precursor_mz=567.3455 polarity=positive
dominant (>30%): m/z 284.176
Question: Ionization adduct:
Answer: [2M+H]+
Question: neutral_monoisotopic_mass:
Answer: 283.1685
Question: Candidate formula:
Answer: C17H21N3O
Question: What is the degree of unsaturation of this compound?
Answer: 9
Question: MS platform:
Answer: Bruker timsTOF Pro 2
Question: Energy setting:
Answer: 20 eV
Question: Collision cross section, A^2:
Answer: 256.8
